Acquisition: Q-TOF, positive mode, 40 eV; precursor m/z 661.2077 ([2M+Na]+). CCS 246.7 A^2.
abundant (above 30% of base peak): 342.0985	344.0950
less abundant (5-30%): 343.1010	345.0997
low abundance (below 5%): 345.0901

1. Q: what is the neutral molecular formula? C16H18ClN3O2
